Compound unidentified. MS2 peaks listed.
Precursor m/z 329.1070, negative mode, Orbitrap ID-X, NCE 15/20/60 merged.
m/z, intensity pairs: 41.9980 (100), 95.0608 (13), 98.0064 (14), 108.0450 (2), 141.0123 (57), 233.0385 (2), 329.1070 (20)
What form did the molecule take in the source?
[M-H]-
Formula:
C16H18N4O2S
Top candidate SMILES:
Cc1cc(C)n(C(CNC(=O)Nc2cccs2)c2ccco2)n1
